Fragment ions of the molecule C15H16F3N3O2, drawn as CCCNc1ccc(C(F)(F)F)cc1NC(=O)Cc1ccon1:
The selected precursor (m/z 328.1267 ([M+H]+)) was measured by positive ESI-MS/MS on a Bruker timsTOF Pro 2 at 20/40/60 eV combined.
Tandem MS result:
82.0290   16; 108.0686   4; 110.0238   73; 157.0577   4; 160.0374   7; 176.0562   17; 177.0639   32; 183.0369   4; 199.0488   22; 199.1049   4; 200.0557   11; 213.0643   6; 219.1112   69; 225.0843   6; 238.0593   4; 245.0905   5; 268.0704   23; 308.1208   25; 310.1174   100; 328.1279   52
